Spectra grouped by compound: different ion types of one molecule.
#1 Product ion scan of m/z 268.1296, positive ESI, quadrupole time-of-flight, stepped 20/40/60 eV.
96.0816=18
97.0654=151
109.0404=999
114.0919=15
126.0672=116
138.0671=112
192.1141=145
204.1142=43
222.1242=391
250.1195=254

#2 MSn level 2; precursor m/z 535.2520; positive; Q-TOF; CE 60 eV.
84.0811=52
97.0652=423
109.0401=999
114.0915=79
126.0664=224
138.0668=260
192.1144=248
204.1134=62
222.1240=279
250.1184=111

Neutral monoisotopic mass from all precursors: 267.1223 from 268.1296 as [M+H]+, 267.1224 from 535.2520 as [2M+H]+.
1. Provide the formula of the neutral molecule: C12H17N3O4
2. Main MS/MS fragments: from the [M+H]+ precursor, 250.1195 C12H16N3O3+; 222.1242 C11H16N3O2+; 192.1141 C10H14N3O+; 109.0404 C5H5N2O+; 97.0654 C6H9O+
3. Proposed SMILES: Cc1cc(C(=O)NCC2(C(=O)O)CCOCC2)n[nH]1
